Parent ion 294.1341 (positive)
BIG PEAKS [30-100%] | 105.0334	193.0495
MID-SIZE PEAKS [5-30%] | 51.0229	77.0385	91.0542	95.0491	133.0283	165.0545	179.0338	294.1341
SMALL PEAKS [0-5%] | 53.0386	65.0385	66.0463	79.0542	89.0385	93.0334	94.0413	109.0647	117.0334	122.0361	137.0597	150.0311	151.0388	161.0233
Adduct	[M+H]+
Neutral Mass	293.1263
Candidate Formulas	C15H19NO5 (+1.7 ppm), C8H17ClFN9 (-3.8 ppm), C10H20ClN5O3 (+4.6 ppm); 11 CHNOPSFCl formulas within 5 ppm
Formula	C15H19NO5
Diagnostic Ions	105.0334 = benzoyl; 77.0385 = phenyl
Rdbe	7
Name	2-methoxy-4-methyl-5-{[(oxolan-2-yl)methyl]carbamoyl}benzoic acid
Smiles	COc1cc(C)c(C(=O)NCC2CCCO2)cc1C(=O)O
Instrument	Orbitrap ID-X, MSn scans merged into one pseudo-MS2
Collision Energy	merged NCE 15/20/40/60
